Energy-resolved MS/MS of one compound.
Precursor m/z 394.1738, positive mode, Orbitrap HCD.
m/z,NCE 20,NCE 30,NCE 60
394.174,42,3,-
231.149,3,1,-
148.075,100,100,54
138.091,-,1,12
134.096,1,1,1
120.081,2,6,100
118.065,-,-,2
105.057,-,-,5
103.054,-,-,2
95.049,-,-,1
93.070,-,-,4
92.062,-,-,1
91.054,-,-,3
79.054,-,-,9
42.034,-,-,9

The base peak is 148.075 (C9H10NO+) when the collision energy is low and 120.081 (C8H10N+) when it is high.
1. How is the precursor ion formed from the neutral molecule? [M+H]+
2. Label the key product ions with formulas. 148.075 C9H10NO+, 120.081 C8H10N+
3. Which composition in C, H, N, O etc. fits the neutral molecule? C20H22F3N3O2
4. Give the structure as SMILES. CN(C)c1cccc(C(=O)N2CCC(COc3cccc(C(F)(F)F)n3)C2)c1
